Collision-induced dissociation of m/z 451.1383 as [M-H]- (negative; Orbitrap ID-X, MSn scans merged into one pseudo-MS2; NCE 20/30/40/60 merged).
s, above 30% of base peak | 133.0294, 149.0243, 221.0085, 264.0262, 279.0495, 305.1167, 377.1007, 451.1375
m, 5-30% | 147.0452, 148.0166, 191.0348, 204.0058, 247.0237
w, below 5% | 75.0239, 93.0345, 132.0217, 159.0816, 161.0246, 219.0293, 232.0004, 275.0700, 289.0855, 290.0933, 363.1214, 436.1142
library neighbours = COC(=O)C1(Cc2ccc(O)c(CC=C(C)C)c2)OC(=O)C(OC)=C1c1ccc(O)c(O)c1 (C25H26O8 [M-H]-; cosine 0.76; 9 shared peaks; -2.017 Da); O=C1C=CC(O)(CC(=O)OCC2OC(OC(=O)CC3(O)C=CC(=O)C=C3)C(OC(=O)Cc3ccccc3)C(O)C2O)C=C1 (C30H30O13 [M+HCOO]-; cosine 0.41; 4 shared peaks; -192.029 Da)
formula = C25H24O8
class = Benzopyrans / 1-benzopyrans
smiles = COC(=O)C1(Cc2ccc3c(c2)C=CC(C)(C)O3)OC(=O)C(OC)=C1c1ccc(O)c(O)c1
